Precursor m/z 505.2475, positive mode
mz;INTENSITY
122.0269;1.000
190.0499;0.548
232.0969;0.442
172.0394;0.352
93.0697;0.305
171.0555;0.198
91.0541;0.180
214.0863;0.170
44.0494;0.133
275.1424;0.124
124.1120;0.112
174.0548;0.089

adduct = [M+H]+
formula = C25H36N4O5S
class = Organoheterocyclic compounds > Quinolines and derivatives
smiles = CC(C)n1c(=O)c(C(=O)NC2CC3CCC(C2)N3CC(O)CN(C)S(C)(=O)=O)cc2ccccc21
name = Velusetrag
instrument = Orbitrap ID-X
collision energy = NCE 60%
